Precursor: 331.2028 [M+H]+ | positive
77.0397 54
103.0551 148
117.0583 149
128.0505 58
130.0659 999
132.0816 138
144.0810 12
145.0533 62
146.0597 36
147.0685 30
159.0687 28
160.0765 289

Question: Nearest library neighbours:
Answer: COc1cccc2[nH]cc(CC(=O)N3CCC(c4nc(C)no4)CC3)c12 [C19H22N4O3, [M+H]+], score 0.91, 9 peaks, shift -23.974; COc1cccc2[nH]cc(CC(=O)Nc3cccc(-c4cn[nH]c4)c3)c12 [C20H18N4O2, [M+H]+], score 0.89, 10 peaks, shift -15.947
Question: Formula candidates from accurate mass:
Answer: C16H27FN2O4 (+0.1 ppm), C19H26N2O3 (+3.6 ppm), C19H26F4 (-4.7 ppm), C14H27ClN6O (+6.2 ppm), C12H23FN8O2 (+8.2 ppm); 26 CHNOPSFCl formulas within 10 ppm
Question: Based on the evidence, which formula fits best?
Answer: C19H26N2O3
Question: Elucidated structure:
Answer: COc1cccc2[nH]cc(CC(=O)N(C(C)C)C3CCOCC3)c12
Question: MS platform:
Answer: Bruker timsTOF Pro 2
Question: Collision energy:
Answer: 60 eV
Question: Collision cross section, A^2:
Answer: 180.0
